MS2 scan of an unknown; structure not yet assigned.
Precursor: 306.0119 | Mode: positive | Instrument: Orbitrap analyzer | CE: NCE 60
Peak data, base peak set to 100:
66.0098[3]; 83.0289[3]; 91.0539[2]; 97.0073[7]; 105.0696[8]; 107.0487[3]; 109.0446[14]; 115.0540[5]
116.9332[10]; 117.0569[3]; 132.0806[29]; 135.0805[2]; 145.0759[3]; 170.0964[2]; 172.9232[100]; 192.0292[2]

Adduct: [M+H]+
Formula: C14H12BrNO2
Smiles: O=C(Nc1ccc2c(c1)CCC2)c1ccc(Br)o1
Name: 5-bromo-N-(2,3-dihydro-1H-inden-5-yl)-2-furamide
